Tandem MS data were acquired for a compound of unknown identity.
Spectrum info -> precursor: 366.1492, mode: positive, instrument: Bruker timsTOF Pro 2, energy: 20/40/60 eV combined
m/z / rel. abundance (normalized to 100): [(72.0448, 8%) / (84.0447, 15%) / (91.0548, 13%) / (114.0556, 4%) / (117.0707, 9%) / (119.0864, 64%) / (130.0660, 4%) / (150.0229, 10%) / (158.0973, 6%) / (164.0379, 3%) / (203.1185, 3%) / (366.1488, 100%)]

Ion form [M+H]+; neutral M computed as 366.1492 - 1.0073 = 365.1419.
80 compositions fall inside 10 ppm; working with C17H23N3O4S (+2.7 ppm; RDBE 8).
Sub-formulas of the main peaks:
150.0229 C4H8NO3S+, loss of C13H16N2O
119.0864 C9H11+, loss of C8H13N3O4S
117.0707 C9H9+, loss of C8H15N3O4S
91.0548 C7H7+, loss of C10H17N3O4S; benzyl/tropylium
84.0447 C4H6NO+, loss of C13H18N2O3S
72.0448 C3H6NO+, loss of C14H18N2O3S
Which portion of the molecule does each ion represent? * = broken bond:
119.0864 *C(C)c1ccccc1C
117.0707 *C(C)c1ccccc1C
91.0548 *c1ccccc1C
84.0447 *C1CN(*)CCO1
On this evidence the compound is 4-methanesulfonyl-2-{5-[2-(2-methylphenyl)propyl]-1,3,4-oxadiazol-2-yl}morpholine (C17H23N3O4S), SMILES Cc1ccccc1C(C)Cc1nnc(C2CN(S(C)(=O)=O)CCO2)o1.
Mirror-image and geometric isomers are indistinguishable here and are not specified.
